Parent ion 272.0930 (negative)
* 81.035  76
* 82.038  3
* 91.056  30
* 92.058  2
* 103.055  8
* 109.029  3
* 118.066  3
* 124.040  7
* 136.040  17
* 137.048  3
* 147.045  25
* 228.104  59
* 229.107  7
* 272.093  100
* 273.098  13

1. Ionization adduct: [M-H]-
2. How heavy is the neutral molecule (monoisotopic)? 273.1001
3. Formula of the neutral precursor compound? C15H15NO4
4. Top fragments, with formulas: 228.104 C14H14NO2-; 91.056 C7H7-; 81.035 C5H5O-
5. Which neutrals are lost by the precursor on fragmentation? CO2 (carbon dioxide) to 228.104
6. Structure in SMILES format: Cc1ccc(C(=O)NC(Cc2ccccc2)C(=O)O)o1
7. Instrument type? Bruker timsTOF Pro 2
8. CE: 20/40/60 eV combined
9. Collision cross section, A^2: 167.1
